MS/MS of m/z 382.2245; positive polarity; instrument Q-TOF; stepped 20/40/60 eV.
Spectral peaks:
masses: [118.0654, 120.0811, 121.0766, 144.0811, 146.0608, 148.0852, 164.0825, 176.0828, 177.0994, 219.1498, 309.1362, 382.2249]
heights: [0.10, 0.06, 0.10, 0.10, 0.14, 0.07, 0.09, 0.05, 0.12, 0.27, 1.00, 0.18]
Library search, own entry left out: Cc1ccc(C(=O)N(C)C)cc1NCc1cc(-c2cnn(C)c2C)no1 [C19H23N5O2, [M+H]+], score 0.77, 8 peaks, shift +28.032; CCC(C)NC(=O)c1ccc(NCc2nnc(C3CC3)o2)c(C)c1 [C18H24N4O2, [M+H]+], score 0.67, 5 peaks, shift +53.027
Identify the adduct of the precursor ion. [M+H]+
Which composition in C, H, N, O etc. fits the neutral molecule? C21H27N5O2
Key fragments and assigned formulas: 309.1362 C17H17N4O2+; 219.1498 C13H19N2O+; 176.0828 C9H10N3O+; 164.0825 C8H10N3O+; 146.0608 C9H8NO+; 144.0811 C10H10N+; 120.0811 C8H10N+; 118.0654 C8H8N+
Inferred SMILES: Cc1ccc(NCc2cc(-c3cnn(C)c3C)no2)cc1C(=O)N(C)C(C)C
